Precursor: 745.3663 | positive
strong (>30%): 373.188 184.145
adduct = [2M+H]+
formula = C19H24N4O4
name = 2-{2-oxo-2-[4-(2-oxo-1,3-diazinan-1-yl)piperidin-1-yl]ethyl}-3,4-dihydro-2H-1,4-benzoxazin-3-one
smiles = O=C1Nc2ccccc2OC1CC(=O)N1CCC(N2CCCNC2=O)CC1
instrument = Bruker timsTOF Pro 2
collision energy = 40 eV
ccs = 244.0
